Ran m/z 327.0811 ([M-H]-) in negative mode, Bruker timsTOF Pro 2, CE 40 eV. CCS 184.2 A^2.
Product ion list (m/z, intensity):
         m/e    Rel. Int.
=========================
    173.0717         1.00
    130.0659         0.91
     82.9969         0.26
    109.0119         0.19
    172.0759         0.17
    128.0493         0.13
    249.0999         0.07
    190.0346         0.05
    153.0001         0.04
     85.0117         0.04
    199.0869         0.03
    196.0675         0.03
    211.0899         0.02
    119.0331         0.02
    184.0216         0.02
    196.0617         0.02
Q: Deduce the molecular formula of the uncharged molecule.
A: C17H16N2O3S
Q: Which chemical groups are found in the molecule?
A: carboxylic acid, amide, benzene ring, indole, thiophene
Q: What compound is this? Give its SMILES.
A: Cn1cc(C(=O)NC(CC(=O)O)c2cccs2)c2ccccc21
